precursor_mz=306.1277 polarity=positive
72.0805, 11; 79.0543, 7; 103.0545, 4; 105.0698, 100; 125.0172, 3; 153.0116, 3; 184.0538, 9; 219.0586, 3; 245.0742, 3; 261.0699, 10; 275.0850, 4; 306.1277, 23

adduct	[M+H]+
neutral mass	305.1198
formula	C15H19N3O2S
fragments	261.0699 C13H13N2O2S+, 184.0538 C7H10N3OS+, 105.0698 C8H9+
smiles	CNC(=O)Cn1c(CO)cnc1SCc1ccccc1C
instrument	Orbitrap ID-X
collision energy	stepped or merged NCE 20/30/60
